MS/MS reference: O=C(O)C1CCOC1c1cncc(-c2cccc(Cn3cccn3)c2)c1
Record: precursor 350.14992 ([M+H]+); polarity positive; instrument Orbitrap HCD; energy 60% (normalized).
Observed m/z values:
182.09621 (34), 196.07542 (22), 208.11188 (44), 209.11977 (100), 210.12755 (75), 237.11462 (30), 249.12595 (27), 283.12048 (40)
